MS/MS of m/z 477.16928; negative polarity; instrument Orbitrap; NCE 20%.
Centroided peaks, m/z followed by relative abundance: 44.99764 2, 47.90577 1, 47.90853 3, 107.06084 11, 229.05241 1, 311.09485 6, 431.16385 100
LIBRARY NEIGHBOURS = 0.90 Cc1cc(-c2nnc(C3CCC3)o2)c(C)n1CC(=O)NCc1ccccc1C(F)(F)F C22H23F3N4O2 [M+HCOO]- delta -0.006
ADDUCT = [M+HCOO]-
CANDIDATE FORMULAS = C23H21FN6O2 (+0.2 ppm), C15H25FN8O4S (+1.7 ppm), C26H28N2S2 (+3.9 ppm); 93 CHNOPSFCl formulas within 5 ppm
FORMULA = C23H21FN6O2
PRECURSOR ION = C24H22FN6O4-
FRAGMENTS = 431.16385 C23H20FN6O2-, 311.09485 C16H12FN4O2-, 107.06084 C6H7N2-
RDBE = 16
GROUPS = amide, benzene ring, pyridine, piperidine, pyrimidine, aryl fluoride
NAME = 1-[3-(4-fluorophenyl)-[1,2]oxazolo[5,4-d]pyrimidin-4-yl]-N-(6-methylpyridin-2-yl)piperidine-3-carboxamide
SMILES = Cc1cccc(NC(=O)C2CCCN(c3ncnc4onc(-c5ccc(F)cc5)c34)C2)n1
